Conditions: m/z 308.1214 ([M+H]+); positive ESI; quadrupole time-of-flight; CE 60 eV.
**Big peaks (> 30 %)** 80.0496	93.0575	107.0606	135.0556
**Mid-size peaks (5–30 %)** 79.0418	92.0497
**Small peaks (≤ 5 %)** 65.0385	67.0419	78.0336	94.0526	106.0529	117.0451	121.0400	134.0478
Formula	C15H15F2N3O2
Smiles	O=C(NCCOc1ccc(F)c(F)c1)NCc1ccncc1
